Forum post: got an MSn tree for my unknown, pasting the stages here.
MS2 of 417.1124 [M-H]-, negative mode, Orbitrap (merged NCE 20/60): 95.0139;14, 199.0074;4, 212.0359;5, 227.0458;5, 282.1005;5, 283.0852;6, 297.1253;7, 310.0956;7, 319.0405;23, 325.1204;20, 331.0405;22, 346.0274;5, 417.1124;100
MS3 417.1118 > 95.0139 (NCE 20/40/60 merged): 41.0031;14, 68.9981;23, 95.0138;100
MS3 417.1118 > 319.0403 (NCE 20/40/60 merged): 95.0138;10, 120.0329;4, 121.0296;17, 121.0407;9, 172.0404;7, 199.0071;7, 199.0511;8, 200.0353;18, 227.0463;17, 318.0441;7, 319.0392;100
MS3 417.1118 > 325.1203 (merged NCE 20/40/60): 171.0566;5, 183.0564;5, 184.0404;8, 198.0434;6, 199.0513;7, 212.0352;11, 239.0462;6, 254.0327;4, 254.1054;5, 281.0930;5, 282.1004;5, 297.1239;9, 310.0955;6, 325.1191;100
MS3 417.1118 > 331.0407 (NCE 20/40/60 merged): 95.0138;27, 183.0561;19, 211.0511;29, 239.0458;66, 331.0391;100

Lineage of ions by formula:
C20H21N2O6S- -(C6H10O)-> C14H11N2O5S-
C20H21N2O6S- -(C5H10O)-> C15H11N2O5S-
- Write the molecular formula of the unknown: C20H22N2O6S
- In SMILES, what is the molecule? COc1cc(NS(=O)(=O)c2ccc3c(c2)OCCO3)ccc1N1CCCCC1=O
